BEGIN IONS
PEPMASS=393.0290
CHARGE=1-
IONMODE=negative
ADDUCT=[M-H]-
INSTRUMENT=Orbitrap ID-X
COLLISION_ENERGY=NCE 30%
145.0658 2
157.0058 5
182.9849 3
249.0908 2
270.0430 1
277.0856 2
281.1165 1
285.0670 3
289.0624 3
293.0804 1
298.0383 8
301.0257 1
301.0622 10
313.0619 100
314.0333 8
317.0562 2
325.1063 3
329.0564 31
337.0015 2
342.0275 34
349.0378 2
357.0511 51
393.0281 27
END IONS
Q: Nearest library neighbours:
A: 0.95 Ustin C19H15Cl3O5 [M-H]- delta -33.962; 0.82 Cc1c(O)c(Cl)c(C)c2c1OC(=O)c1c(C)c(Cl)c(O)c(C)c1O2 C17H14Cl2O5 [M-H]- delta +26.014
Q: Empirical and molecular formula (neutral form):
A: C19H16Cl2O5
Q: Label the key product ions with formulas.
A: 357.0511 C19H14ClO5-, 342.0275 C18H11ClO5-, 329.0564 C18H14ClO4-, 314.0333 C17H11ClO4-, 313.0619 C18H14ClO3-, 301.0622 C17H14ClO3-, 298.0383 C17H11ClO3-, 157.0058 C7H6ClO2-
Q: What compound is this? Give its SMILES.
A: c1(Cl)c(O)cc2c(c1C)C(=O)Oc1c(C)c(O)c(Cl)c(C(C)=CC)c1O2
Q: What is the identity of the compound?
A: Ustin II
